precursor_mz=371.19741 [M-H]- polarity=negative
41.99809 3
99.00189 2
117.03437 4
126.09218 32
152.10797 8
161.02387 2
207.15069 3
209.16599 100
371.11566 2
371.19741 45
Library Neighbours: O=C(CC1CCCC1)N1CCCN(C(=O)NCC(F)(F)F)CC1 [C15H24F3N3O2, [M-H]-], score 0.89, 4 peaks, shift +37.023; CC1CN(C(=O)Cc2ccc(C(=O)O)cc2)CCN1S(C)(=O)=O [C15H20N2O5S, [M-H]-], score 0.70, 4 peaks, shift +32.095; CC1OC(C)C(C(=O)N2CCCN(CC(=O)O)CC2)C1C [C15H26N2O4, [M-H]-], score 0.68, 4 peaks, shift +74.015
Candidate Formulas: C21H28N2O4 (-0.6 ppm), C21H34ClFS (-1.9 ppm), C15H34Cl2N4O2 (-3.2 ppm); 29 CHNOPSFCl formulas within 5 ppm
Formula: C21H28N2O4
Smiles: O=C(O)c1ccc(CC(=O)N2CCC(NC(=O)C3CCCCC3)CC2)cc1
Instrument: Orbitrap ID-X
Collision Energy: merged NCE 20/45/60
